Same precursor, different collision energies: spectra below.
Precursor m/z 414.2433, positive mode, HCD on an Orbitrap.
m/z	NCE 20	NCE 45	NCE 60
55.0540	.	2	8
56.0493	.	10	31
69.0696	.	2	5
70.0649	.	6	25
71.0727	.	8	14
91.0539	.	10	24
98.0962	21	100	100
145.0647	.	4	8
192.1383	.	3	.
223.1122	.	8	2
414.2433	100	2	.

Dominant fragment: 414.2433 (C28H32NO2+) at low energy, 98.0962 (C6H12N+) at high energy.
- Adduct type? [M+H]+
- For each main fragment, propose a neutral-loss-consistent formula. 98.0962 C6H12N+, 91.0539 C7H7+, 71.0727 C4H9N+, 70.0649 C4H8N+, 56.0493 C3H6N+
- What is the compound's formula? C28H31NO2
- Elucidated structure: Oc1ccc2c(c1)CCC(c1ccccc1)C2c1ccc(OCCN2CCCC2)cc1
- What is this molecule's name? Lasofoxifene
